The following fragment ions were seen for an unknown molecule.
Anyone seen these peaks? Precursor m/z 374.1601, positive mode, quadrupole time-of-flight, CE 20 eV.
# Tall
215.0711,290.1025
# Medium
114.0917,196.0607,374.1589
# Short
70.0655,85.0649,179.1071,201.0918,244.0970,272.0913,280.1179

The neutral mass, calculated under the [M+H]+ assumption, is 374.1601 - 1.0073 = 373.1528 Da.
Candidate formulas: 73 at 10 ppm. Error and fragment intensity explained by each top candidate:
C20H23NO6 +0.8 ppm, 100%
C13H23N7O4S -1.1 ppm, 100%
C12H26F2N5O2PS +4.1 ppm, 100%
C10H25Cl2N9O2 +5.4 ppm, 97%
Tied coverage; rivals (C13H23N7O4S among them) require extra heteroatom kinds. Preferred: C20H23NO6, +0.8 ppm, RDBE 10.
MS2 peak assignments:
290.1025 C15H16NO5+, loss of C5H8O
280.1179 C14H18NO5+, loss of C6H6O
215.0711 C13H11O3+, loss of C7H13NO3
196.0607 C9H10NO4+, loss of C11H14O2
114.0917 C6H12NO+, loss of C14H12O5
Conclusion: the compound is Cc1oc(C(=O)N(CC(=O)O)C2CCOCC2)cc1COc1ccccc1, formula C20H23NO6.
